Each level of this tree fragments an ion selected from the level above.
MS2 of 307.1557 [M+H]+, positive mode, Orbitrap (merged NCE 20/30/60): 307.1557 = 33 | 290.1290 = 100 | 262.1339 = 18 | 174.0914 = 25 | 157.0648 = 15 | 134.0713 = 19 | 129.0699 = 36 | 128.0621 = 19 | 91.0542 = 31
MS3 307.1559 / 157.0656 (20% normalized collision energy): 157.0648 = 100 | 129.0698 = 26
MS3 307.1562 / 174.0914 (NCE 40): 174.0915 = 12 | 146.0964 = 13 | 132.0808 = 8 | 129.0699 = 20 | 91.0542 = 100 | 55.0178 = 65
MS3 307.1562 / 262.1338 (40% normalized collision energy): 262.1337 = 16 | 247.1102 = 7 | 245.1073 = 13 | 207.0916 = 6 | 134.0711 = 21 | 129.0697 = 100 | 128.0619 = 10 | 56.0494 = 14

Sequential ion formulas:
C18H19N4O+, minus C7H10N4 gives C11H9O+
C18H19N4O+, minus C7H7N3 gives C11H12NO+
C18H19N4O+, minus CH3NO gives C17H16N3+
Identify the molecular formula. C18H18N4O. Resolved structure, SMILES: Cc1cc(NC2CCC(=O)NC2c2ccccc2)ncc1C#N.
